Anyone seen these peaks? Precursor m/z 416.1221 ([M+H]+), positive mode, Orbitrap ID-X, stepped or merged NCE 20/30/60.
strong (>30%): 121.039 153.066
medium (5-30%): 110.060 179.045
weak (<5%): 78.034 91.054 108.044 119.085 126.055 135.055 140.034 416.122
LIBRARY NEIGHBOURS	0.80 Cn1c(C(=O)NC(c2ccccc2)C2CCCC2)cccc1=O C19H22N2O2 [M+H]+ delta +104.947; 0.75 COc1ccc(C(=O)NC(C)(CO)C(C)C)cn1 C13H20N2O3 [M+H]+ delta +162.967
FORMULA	C21H16F3N3O3
PRECURSOR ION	C21H17F3N3O3+
SMILES	COc1ccncc1C(=O)NC(=O)Nc1ccc(-c2ccccc2)c(C(F)(F)F)c1
NAME	S1P1 Agonist III
